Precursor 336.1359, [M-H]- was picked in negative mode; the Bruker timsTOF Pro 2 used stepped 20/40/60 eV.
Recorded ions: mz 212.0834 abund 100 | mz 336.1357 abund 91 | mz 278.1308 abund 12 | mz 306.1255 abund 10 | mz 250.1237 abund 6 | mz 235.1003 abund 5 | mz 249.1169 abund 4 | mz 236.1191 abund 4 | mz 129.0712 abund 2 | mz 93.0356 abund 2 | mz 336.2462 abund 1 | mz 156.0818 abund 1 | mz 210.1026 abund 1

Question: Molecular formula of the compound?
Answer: C19H19N3O3
Question: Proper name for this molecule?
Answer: N-[3-(3,5-dimethylphenyl)-1H-pyrazol-5-yl]-4H,6H,7H-furo[3,4-c]pyran-1-carboxamide
Question: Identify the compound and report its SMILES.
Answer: Cc1cc(C)cc(-c2cc(NC(=O)c3occ4c3CCOC4)[nH]n2)c1
